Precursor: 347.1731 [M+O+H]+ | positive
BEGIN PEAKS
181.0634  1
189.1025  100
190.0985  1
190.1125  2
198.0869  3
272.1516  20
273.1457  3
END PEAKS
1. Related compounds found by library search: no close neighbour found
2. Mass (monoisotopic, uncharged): 330.1692
3. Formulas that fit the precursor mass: C16H30Cl2F2 (+5.0 ppm), C17H22N4O3 (+5.2 ppm), C17H30O2S2 (+6.6 ppm), C14H24ClFN6 (-7.8 ppm); 38 CHNOPSFCl formulas within 10 ppm
4. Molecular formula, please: C17H22N4O3
5. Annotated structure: O=C(CCC1NC(=O)NC1=O)NCCN1CCc2ccccc2C1
6. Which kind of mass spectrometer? Bruker timsTOF Pro 2
7. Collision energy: 20 eV
